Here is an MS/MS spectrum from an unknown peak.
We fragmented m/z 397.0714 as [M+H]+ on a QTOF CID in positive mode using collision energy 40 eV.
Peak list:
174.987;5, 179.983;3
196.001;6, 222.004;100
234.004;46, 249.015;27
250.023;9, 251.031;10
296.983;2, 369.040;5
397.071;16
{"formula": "C14H16ClF3N4O2S", "name": "N-{[8-chloro-6-(trifluoromethyl)-[1,2,4]triazolo[4,3-a]pyridin-3-yl]methyl}-2-cyclobutylethane-1-sulfonamide", "smiles": "O=S(=O)(CCC1CCC1)NCc1nnc2c(Cl)cc(C(F)(F)F)cn12"}
